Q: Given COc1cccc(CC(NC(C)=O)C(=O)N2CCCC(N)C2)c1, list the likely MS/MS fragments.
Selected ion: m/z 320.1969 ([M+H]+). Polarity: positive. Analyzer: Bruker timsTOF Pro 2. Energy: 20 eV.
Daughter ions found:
M/Z, Rel. Int., annotation
101.1076, 1000, C5H13N2+
320.1973, 829, C17H26N3O3+
84.0808, 538, C5H10N+
192.1030, 273, C11H14NO2+
220.0975, 222, C12H14NO3+
178.0873, 212, C10H12NO2+
150.0919, 175, C9H12NO+
202.0874, 52, C12H12NO2+
219.1122, 44, C12H15N2O2+
278.1859, 41, C15H24N3O2+
CCS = 178.1
